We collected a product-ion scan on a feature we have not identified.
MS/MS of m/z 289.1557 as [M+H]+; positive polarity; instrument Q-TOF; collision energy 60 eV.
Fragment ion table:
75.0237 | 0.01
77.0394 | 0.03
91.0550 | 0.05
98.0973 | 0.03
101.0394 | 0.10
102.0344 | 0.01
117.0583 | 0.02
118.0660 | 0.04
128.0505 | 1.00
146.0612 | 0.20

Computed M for [M+H]+: 289.1557 - 1.0073 = 288.1484
Candidates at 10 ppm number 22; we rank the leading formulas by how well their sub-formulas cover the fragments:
C16H20N2O3 +3.6 ppm, 100%
C14H17FN6 -5.0 ppm, 87%
C7H22FN6O3P +3.2 ppm, 85%
C9H20N8OS +1.2 ppm, 12%
C14H22F2N2S +4.3 ppm, 12%
Annotation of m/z 146.0612 as C9H8NO+ requires C16H20N2O3; C14H17FN6 cannot supply it.
best_formula=C16H20N2O3 ppm_error=+3.6 rdbe=8
Annotated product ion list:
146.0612 C9H8NO+, loss of C7H13NO2
128.0505 C9H6N+, loss of C7H15NO3
118.0660 C8H8N+, loss of C8H13NO3
101.0394 C8H5+, loss of C8H16N2O3
91.0550 C7H7+, loss of C9H14N2O3; benzyl/tropylium
Structure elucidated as CC1CN(C(=O)C2CC(=O)Nc3ccccc32)CCC1O; its formula is C16H20N2O3.
